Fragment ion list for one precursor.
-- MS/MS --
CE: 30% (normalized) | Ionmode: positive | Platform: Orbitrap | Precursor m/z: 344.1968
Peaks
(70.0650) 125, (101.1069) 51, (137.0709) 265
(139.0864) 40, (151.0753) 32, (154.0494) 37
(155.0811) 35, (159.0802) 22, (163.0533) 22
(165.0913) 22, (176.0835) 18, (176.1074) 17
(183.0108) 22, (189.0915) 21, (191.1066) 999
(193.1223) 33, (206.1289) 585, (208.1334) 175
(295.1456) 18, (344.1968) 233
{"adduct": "[M+H]+", "formula": "C19H25N3O3", "smiles": "COc1ccc(C2CCCN2Cc2n[nH]c3c2COCC3)c(OC)c1"}
